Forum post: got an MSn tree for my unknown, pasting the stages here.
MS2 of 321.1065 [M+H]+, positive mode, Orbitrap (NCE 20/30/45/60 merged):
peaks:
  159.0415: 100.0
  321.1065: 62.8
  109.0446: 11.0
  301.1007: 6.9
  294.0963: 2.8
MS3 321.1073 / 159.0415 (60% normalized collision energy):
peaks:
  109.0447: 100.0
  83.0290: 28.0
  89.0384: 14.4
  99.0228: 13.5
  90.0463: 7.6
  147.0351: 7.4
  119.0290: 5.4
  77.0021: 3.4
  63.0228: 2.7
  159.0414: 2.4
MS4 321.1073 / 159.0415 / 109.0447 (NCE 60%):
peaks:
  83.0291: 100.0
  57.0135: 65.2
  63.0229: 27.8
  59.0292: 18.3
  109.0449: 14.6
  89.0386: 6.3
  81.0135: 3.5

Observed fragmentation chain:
C14H12F3N6+, minus C6H6N6 gives C8H6F3+, minus CF2 gives C7H6F+
1. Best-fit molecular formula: C14H11F3N6
2. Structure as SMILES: FC(F)(F)c1cccc(CNc2cc(-n3cncn3)ncn2)c1
3. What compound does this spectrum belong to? 6-(1H-1,2,4-triazol-1-yl)-N-{[3-(trifluoromethyl)phenyl]methyl}pyrimidin-4-amine
